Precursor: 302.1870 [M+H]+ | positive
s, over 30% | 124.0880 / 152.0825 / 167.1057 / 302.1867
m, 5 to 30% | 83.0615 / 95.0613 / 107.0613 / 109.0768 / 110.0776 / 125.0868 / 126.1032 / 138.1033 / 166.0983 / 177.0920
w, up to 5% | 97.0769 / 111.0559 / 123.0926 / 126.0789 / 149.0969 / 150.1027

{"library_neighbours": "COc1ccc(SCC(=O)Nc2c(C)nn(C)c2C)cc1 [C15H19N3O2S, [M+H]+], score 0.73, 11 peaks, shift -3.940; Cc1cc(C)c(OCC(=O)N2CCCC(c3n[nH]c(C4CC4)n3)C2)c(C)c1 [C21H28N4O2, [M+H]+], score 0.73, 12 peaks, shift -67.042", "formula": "C17H23N3O2", "precursor_ion": "C17H24N3O2+", "name": "N-(1,3,4-trimethyl-1H-pyrazol-5-yl)-2-(2,4,6-trimethylphenoxy)acetamide", "smiles": "Cc1cc(C)c(OCC(=O)Nc2c(C)c(C)nn2C)c(C)c1", "instrument": "Bruker timsTOF Pro 2", "collision_energy": "stepped 20/40/60 eV", "ccs": "180.0"}
